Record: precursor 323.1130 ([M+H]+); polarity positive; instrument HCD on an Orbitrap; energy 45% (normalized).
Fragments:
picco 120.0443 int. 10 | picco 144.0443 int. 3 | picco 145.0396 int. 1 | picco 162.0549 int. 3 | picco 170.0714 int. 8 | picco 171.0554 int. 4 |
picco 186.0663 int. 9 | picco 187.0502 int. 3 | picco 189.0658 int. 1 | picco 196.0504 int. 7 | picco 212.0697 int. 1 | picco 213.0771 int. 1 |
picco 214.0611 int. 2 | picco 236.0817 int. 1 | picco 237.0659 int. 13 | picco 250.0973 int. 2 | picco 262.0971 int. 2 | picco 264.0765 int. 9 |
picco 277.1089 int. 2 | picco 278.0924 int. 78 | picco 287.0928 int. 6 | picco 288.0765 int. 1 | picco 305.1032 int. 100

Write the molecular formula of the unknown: C17H14N4O3
Suggested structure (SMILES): O=C(O)c1ccccc1Nc1ccnc(Nc2cccc(O)c2)n1
Identify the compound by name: 4-anilinopyrimidine 8c
